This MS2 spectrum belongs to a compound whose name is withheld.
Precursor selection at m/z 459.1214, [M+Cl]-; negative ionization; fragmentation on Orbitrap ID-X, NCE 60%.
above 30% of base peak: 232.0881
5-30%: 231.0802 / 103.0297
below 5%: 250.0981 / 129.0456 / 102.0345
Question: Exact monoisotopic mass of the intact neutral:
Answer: 424.1535
Question: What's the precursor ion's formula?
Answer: C25H20ClN4O3-
Question: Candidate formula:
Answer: C25H20N4O3
Question: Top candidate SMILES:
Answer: c1nc(-c2ccccc2)nc(-c2ccncc2)c1C(=O)Nc1cccc(C(=O)OCC)c1
Question: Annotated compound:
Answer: ETHYL 3-[2-PHENYL-4-(PYRIDIN-4-YL)PYRIMIDINE-5-AMIDO]BENZOATE
